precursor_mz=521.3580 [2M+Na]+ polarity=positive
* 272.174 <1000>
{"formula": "C14H23N3O", "precursor_ion": "C28H46N6NaO2+", "fragments": "272.174 C14H23N3NaO+", "instrument": "Bruker timsTOF Pro 2", "collision_energy": "40 eV", "ccs": "239.4"}
